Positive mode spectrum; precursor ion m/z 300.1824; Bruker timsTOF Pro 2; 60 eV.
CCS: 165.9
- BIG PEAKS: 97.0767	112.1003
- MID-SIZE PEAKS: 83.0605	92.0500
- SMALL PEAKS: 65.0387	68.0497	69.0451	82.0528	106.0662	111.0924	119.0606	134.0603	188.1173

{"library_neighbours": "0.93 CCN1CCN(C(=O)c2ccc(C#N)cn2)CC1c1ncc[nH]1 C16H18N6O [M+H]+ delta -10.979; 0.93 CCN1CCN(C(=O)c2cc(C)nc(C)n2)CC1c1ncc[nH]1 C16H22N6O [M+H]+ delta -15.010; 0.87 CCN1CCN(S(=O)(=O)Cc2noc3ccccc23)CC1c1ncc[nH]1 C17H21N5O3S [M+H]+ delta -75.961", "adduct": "[M+H]+", "neutral_mass": "299.1746", "formula": "C16H21N5O", "name": "1-ethyl-2-(1H-imidazol-2-yl)-4-(3-methylpyridine-2-carbonyl)piperazine", "smiles": "CCN1CCN(C(=O)c2ncccc2C)CC1c1ncc[nH]1"}
